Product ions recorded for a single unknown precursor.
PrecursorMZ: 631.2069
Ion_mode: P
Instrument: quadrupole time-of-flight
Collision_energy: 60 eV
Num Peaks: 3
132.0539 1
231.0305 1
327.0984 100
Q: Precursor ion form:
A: [2M+Na]+
Q: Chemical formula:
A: C15H17ClN4O
Q: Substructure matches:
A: lactam, tertiary amine, benzene ring, imidazole, aryl chloride
Q: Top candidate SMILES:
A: CN(Cc1c[nH]cn1)C1CCN(c2ccccc2Cl)C1=O
